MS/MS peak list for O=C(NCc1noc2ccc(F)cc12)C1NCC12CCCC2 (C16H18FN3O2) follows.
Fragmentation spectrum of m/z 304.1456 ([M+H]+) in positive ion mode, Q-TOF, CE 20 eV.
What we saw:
mz = [93.0707,95.0864,109.0655,110.0970,121.0655,138.0919,150.0356,150.0919,167.0623,247.1253,259.1251,275.1201,287.1199,304.1460]
intensity = [3,6,33,48,2,8,5,4,10,2,3,28,11,100]
ann = ["","C7H11+","","C7H12N+","","","C8H5FNO+","","C8H8FN2O+","C14H16FN2O+","C15H16FN2O+","C15H16FN2O2+","C16H16FN2O2+","C16H19FN3O2+"]
